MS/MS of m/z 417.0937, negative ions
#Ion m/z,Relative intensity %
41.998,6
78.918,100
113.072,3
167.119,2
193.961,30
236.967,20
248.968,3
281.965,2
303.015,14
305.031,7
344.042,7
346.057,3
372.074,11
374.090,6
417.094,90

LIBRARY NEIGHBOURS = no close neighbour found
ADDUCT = [M-H]-
NEUTRAL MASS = 418.1004
FORMULA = C19H23BrN4O2
FRAGMENTS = 372.074 C18H19BrN3O-; 303.015 C14H12BrN2O-; 236.967 C9H6BrN2O-; 193.961 C8H5BrN-; 78.918 Br-
NEUTRAL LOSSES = CH3NO (formamide (or NH3 + CO)) to 372.074
SMILES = C1(N2CCCC2C(N)=O)CCN(C(=O)c2cc3c(Br)cccc3[nH]2)CC1
INSTRUMENT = Orbitrap ID-X
COLLISION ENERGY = merged NCE 20/45/60
